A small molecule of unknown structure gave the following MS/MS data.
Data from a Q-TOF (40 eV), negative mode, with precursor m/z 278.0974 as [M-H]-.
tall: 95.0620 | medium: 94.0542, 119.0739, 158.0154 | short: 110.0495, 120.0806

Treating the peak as [M-H]- leaves a neutral of 278.0974 + 1.0073 = 279.1047 Da.
Accurate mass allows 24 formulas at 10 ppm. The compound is C13H17N3O2S (+1.9 ppm, 7 rings plus double bonds).
MS2 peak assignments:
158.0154 C5H6N2O2S-, loss of C8H10N
120.0806 C8H10N-, loss of C5H6N2O2S
119.0739 C8H9N-, loss of C5H7N2O2S
95.0620 C5H7N2-, loss of C8H9NO2S
94.0542 C5H6N2-, loss of C8H10NO2S
The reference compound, Cc1ccc(NS(=O)(=O)c2c(C)n[nH]c2C)cc1C, has the formula C13H17N3O2S.
